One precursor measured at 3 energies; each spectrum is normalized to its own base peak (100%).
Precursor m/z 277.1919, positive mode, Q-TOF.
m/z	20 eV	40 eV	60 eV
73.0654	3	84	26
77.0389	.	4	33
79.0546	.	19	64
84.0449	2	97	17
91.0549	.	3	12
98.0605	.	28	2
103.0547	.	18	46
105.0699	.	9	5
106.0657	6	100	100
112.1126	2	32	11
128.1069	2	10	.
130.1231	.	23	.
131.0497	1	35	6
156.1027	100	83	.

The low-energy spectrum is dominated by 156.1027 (C8H14NO2+), the high-energy spectrum by 106.0657 (C7H8N+).
adduct	[M+H]+
fragments	156.1027 C8H14NO2+, 131.0497 C9H7O+, 130.1231 C7H16NO+, 112.1126 C7H14N+, 106.0657 C7H8N+, 103.0547 C8H7+, 98.0605 C5H8NO+, 91.0549 C7H7+
formula	C16H24N2O2
smiles	CC1CN(C(=O)CC(N)c2ccccc2)CC(C)(C)O1
